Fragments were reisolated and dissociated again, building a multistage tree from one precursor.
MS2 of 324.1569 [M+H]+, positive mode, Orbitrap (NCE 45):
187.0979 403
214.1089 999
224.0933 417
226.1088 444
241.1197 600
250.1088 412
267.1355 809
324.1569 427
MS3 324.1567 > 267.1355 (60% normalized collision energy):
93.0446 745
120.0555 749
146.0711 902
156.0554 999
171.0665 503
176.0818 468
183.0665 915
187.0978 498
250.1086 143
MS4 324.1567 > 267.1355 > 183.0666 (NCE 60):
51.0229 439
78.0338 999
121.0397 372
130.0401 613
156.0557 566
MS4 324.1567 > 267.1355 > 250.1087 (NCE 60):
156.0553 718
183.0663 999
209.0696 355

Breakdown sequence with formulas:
C16H18N7O+ -(C2H3NO)-> C14H15N6+ -(H3N)-> C14H12N5+
Which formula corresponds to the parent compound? C16H17N7O. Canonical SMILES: c1c(C2CC2)nn2ccnc(Nc3cnn(C4CCNC4=O)c3)c12.
